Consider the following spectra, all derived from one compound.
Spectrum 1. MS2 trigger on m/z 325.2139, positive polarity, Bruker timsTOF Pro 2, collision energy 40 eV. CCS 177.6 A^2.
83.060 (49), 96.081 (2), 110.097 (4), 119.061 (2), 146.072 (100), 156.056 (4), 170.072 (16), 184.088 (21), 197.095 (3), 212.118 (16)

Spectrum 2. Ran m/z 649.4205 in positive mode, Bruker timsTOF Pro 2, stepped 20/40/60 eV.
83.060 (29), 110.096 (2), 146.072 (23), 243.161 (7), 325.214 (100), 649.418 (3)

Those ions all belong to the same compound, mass 324.2066 from 325.2139 as [M+H]+; 324.2066 from 649.4205 as [2M+H]+.
{"formula": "C18H24N6", "fragments": "from the [M+H]+ precursor, 212.118 C13H14N3+, 184.088 C11H10N3+, 170.072 C10H8N3+, 146.072 C8H8N3+, 83.060 C4H7N2+", "smiles": "CN(CC1CCCN(C)C1c1cncn1C)c1ccc(C#N)nc1"}
